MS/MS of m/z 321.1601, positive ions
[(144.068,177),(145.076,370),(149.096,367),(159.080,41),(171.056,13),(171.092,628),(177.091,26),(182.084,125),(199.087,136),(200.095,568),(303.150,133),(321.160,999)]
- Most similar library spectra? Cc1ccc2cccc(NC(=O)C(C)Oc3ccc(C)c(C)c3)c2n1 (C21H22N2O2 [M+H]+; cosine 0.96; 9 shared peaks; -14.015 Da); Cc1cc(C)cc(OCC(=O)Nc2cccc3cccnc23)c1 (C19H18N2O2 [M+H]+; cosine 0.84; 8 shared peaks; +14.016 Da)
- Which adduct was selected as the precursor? [M+H]+
- exact_mass_neutral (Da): 320.1525
- So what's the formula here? C20H20N2O2
- List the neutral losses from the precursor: H2O (water) to 303.150
- Functional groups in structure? amide; benzene ring; pyridine
- Can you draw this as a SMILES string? Cc1ccc(OC(C)C(=O)Nc2cccc3cccnc23)c(C)c1
- Putative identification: 2-(2,4-dimethylphenoxy)-N-(8-quinolinyl)propanamide
- Instrument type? Orbitrap ID-X
- CE: NCE 20
